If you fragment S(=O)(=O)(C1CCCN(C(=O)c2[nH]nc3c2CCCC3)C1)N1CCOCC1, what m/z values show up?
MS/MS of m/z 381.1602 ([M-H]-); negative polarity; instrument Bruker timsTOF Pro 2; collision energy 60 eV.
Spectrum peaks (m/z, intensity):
strong (>30%): 121.0776 [C7H9N2-] 150.0227 [C4H8NO3S-]
medium (5-30%): 64.9708 [HO2S-] 86.0616 [C4H8NO-]
weak (<5%): 63.9625 [O2S-] 118.0102 228.1158 230.1311 [C13H16N3O-]
CCS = 197.6
